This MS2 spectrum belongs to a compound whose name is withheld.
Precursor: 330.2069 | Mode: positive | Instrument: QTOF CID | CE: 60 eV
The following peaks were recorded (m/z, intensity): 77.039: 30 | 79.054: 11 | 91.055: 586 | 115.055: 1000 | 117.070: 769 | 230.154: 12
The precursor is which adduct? [M+H]+
Determine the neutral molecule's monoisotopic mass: 329.1991
Looking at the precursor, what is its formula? C20H28NO3+
Which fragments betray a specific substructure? 77.039 = phenyl
Which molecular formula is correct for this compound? C20H27NO3
Equivalents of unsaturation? 8
Structural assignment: CCOC1CC(O)C12CCN(C(=O)C1(c3ccccc3)CC1)CC2
